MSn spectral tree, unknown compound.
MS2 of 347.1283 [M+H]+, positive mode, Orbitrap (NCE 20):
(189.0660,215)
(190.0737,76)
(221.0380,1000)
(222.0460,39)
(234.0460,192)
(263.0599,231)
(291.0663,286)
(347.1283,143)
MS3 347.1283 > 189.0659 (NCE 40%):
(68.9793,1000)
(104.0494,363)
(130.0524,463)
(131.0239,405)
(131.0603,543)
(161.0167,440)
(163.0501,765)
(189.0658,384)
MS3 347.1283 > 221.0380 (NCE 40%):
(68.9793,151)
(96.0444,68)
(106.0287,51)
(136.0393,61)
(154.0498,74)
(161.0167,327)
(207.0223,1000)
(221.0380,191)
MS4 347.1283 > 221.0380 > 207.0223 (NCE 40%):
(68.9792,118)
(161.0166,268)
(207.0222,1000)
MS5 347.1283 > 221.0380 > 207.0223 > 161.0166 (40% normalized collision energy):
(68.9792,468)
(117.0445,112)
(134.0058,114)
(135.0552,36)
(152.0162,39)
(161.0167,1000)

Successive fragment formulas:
C15H19N6O2S+ -(C5H10N4S)-> C10H9N2O2+
C15H19N6O2S+ -(C5H10N4)-> C10H9N2O2S+ -(CH2)-> C9H7N2O2S+ -(CH2O2)-> C8H5N2S+
formula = C15H18N6O2S
smiles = COC(=O)c1cccn2cc(CSc3nnnn3C(C)(C)C)nc12
